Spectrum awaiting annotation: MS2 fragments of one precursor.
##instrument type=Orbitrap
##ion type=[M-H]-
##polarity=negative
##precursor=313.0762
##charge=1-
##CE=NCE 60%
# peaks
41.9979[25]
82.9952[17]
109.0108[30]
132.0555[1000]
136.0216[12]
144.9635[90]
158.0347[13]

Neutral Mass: 314.0837
Precursor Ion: C15H13N4O2S-
Formula: C15H14N4O2S
Rdbe: 11
Groups: amide, benzene ring, thiophene, imidazole
Smiles: CC(NC(=O)c1ccsc1)C(=O)Nc1nc2ccccc2[nH]1
Name: N-(1H-1,3-BENZODIAZOL-2-YL)-2-[(THIOPHEN-3-YL)FORMAMIDO]PROPANAMIDE
